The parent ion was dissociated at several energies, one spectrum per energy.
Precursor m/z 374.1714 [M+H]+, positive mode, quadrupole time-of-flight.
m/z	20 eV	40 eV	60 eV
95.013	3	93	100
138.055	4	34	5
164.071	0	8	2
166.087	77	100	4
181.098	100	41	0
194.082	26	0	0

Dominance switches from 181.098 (C9H13N2O2+) to 95.013 (C5H3O2+) across the collision energy range.
Q: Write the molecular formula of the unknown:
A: C19H23N3O5
Q: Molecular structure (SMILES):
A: o1cccc1C(=O)NC(C(=O)N1CCN(C(=O)c2ccco2)CC1)C(C)C
